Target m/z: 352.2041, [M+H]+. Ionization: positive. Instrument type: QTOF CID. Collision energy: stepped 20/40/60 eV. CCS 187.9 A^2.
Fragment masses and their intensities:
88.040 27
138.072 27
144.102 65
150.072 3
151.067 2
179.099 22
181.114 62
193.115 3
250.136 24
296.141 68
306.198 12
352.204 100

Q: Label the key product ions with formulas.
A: 296.141 C14H19FN3O3+; 181.114 C10H14FN2+; 144.102 C7H14NO2+
Q: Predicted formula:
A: C18H26FN3O3
Q: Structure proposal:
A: CCC(C)N(CC(=O)O)CC(=O)N1CCN(c2ccccc2F)CC1
